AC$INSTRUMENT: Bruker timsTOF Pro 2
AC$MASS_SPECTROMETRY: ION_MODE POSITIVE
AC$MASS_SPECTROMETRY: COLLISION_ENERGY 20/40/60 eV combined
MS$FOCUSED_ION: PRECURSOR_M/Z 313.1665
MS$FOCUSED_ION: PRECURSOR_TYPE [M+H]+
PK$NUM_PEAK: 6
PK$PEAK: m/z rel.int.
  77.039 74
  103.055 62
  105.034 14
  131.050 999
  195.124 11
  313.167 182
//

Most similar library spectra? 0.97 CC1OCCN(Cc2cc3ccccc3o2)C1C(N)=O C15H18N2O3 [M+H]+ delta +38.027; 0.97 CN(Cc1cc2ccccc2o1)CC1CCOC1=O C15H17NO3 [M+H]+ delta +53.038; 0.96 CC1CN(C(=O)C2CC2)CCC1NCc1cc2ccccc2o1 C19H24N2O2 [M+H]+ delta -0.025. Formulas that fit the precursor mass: C12H23F3N4S (-1.1 ppm), C17H20N4O2 (+1.9 ppm), C15H25N2O3P (-3.4 ppm), C10H17FN10O (+6.9 ppm); 32 CHNOPSFCl formulas within 10 ppm. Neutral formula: C17H20N4O2. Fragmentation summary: 131.050 C9H7O+, 103.055 C8H7+, 77.039 C6H5+. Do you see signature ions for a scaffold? 77.039 = phenyl. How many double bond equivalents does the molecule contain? 10. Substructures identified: tertiary amine, benzene ring, morpholine, furan. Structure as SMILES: CCn1cnnc1C1CN(Cc2cc3ccccc3o2)CCO1.
